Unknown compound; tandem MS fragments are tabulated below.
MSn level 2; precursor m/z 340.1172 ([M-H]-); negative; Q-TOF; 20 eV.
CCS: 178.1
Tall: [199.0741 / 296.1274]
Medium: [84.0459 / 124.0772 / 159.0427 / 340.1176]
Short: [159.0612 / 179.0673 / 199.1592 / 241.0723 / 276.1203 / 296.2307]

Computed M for [M-H]-: 340.1172 + 1.0073 = 341.1245
Formula: C17H18F3NO3, +1.8 ppm, RDBE 8 (one of 59 candidates at 10 ppm).
So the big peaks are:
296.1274 C16H17F3NO-, loss of carbon dioxide (CO2)
199.0741 C11H10F3-, loss of C6H7NO3
159.0427 C8H6F3-, loss of C9H11NO3
124.0772 C7H10NO-, loss of C10H7F3O2
84.0459 C4H6NO-, loss of C13H11F3O2
Hit: 1-{3-[3-(trifluoromethyl)phenyl]piperidine-1-carbonyl}cyclopropane-1-carboxylic acid, C17H18F3NO3, OC(=O)C1(C(=O)N2CCCC(c3cccc(C(F)(F)F)c3)C2)CC1
